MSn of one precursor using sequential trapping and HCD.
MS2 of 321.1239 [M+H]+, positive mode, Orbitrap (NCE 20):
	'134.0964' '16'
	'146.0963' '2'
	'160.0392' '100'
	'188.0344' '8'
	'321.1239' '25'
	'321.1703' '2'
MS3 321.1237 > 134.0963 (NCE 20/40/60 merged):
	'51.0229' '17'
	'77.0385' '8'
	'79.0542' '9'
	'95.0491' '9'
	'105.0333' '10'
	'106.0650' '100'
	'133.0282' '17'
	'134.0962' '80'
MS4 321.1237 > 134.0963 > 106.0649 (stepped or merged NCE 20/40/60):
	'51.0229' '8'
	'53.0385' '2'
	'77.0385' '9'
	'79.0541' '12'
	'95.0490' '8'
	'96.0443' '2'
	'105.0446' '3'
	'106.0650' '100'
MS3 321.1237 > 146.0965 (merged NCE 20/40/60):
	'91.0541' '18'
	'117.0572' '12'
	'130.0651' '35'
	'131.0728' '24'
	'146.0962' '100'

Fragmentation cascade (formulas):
C19H17N2O3+ -(C10H5NO3)-> C9H12N+ -(C2H4)-> C7H8N+
C19H17N2O3+ -(C9H5NO3)-> C10H12N+
{"formula": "C19H16N2O3", "smiles": "O=C1c2ccccc2C(=O)N1CC(=O)N1CCCc2ccccc21"}
